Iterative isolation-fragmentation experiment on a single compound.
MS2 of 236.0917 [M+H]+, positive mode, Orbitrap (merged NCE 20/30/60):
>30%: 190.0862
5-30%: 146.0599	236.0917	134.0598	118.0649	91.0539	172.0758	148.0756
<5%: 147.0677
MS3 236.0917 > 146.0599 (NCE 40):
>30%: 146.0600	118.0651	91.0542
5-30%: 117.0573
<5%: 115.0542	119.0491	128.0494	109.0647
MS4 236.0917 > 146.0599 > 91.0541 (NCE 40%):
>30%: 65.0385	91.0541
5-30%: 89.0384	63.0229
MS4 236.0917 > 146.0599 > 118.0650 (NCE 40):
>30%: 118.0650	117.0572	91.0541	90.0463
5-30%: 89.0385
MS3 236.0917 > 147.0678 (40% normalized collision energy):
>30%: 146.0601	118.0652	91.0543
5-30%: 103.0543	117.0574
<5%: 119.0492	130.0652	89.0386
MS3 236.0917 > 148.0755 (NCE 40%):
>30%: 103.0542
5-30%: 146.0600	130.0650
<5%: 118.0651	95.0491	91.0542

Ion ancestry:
C12H14NO4+ -(C3H6O3)-> C9H8NO+ -(C2HNO)-> C7H7+
C12H14NO4+ -(C3H6O3)-> C9H8NO+ -(CO)-> C8H8N+
C12H14NO4+ -(C3H5O3)-> C9H9NO+
C12H14NO4+ -(C3H4O3)-> C9H10NO+
{"formula": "C12H13NO4", "smiles": "c12ccccc1C(=O)N(CC(C)(O)C(=O)O)C2"}
